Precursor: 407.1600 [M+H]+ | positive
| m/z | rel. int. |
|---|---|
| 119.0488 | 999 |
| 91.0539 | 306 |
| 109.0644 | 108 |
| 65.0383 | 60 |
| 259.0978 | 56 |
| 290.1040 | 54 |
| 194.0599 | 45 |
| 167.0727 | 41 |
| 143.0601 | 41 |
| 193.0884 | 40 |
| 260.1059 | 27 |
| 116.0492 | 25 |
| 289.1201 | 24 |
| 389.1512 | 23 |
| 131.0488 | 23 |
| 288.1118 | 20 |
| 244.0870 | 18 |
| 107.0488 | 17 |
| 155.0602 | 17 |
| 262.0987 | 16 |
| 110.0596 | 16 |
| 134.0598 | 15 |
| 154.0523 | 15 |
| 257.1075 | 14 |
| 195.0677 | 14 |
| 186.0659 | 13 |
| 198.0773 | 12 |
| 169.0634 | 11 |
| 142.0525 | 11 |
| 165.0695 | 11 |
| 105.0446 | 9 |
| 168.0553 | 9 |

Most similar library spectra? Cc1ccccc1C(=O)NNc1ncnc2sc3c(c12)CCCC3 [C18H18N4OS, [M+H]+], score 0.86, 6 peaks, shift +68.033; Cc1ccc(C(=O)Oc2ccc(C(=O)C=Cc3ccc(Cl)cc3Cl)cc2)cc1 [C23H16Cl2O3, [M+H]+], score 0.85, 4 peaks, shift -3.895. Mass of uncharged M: 406.1542. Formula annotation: C24H18N6O. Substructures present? amide; benzene ring; pyridine. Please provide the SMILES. Cc1ccccc1C(=O)Nc1ccc(-c2ccc3nnc(-c4ccccn4)n3n2)cc1. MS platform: Orbitrap ID-X. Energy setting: NCE 60%.
